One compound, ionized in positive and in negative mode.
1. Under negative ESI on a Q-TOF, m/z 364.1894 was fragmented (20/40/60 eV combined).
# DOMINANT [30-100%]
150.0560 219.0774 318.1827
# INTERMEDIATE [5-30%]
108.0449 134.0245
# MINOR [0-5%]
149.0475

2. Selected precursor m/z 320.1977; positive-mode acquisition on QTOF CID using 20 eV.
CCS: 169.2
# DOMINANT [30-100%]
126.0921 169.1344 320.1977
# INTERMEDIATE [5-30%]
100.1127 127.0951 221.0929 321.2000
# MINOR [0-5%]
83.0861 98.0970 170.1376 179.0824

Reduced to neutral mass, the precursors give 319.1912 from 364.1894 as [M+HCOO]-; 319.1904 from 320.1977 as [M+H]+.
formula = C17H25N3O3
fragments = from the [M+HCOO]- precursor, 318.1827 C17H24N3O3-; 219.0774 C11H11N2O3-; 150.0560 C8H8NO2-; 134.0245 C7H4NO2-; 108.0449 C6H6NO-
name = N-[2-(3-acetamidophenoxy)ethyl]-2-methylpiperidine-1-carboxamide
smiles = c1(OCCNC(=O)N2CCCCC2C)cccc(NC(C)=O)c1
